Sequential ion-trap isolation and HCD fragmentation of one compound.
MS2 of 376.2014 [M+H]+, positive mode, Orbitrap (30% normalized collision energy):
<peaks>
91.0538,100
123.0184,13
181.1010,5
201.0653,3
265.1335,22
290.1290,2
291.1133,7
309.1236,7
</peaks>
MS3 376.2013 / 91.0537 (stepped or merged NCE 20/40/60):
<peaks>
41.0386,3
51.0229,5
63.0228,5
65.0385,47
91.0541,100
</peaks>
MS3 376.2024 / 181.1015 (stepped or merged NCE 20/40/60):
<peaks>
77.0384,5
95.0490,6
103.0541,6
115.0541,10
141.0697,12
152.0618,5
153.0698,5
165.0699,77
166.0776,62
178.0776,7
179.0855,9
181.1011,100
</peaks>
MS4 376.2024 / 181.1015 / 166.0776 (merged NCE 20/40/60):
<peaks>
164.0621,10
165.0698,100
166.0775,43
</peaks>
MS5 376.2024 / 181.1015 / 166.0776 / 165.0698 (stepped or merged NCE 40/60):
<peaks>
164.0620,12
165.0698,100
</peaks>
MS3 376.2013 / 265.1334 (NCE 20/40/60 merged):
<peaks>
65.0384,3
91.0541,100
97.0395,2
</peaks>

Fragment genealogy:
C23H26N3O2+, minus C16H19N3O2 gives C7H7+
C23H26N3O2+, minus C6H9NO gives C17H17N2O+
- Molecular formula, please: C23H25N3O2
- Which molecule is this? 1-benzyl-3-(benzyloxy)-N-cyclopentyl-1H-pyrazole-4-carboxamide
- Resolved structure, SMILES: c1(C(=O)NC2CCCC2)cn(Cc2ccccc2)nc1OCc1ccccc1
